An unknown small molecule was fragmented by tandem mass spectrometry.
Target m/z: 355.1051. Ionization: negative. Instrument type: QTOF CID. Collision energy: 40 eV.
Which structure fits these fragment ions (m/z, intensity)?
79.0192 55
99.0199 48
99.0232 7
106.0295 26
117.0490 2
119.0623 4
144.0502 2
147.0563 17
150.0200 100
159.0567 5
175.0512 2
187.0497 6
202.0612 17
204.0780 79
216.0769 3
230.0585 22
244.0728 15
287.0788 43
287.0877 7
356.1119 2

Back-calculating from [M-H]-, 355.1051 + 1.0073 yields a neutral mass of 356.1124 Da.
Exam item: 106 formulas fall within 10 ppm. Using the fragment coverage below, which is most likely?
C17H16N4O5 +0.9 ppm, 99%
C10H16N10O3S -1.1 ppm, 99%
C15H18F2N4O2S +1.5 ppm, 99%
C12H17ClN8O3 +3.3 ppm, 98%
C11H17N8O4P +3.8 ppm, 99%
Fragment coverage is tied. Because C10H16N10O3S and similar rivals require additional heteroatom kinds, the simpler C17H16N4O5 is chosen (+0.9 ppm; RDBE 12).
Peak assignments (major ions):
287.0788 C13H11N4O4-, loss of C4H4O
230.0585 C11H8N3O3-, loss of C6H7NO2
204.0780 C10H10N3O2-, loss of C7H5NO3
150.0200 C7H4NO3-, loss of C10H11N3O2
106.0295 C6H4NO-, loss of C11H11N3O4
99.0199 C3H3N2O2-, loss of C14H12N2O3
79.0192 C5H3O-, loss of C12H12N4O4
Substructure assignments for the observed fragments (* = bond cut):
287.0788 *C(=O)NCC(=O)Nc1cccc(CN2C(=O)CNC2=O)c1
230.0585 *C(=O)Nc1cccc(CN2C(=O)CNC2=O)c1
204.0780 *Nc1cccc(CN2C(=O)CNC2=O)c1
150.0200 *C(=O)CNC(=O)c1ccco1
Confirmed: c1ccc(CN2C(=O)CNC2=O)cc1NC(=O)CNC(=O)c1ccco1 (C17H16N4O5).
